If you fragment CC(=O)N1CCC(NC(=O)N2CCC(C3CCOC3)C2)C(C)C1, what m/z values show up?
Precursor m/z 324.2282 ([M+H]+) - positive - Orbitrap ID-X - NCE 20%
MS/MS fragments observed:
| 98.096 | 6 | C6H12N+
| 139.123 | 25 | C8H15N2+
| 140.107 | 10 | C8H14NO+
| 141.102 | 4 | C7H13N2O+
| 142.122 | 100 | C8H16NO+
| 168.102 | 16 | C9H14NO2+
| 183.113 | 57 | C9H15N2O2+
| 186.113 | 6 |
| 324.228 | 15 | C17H30N3O3+
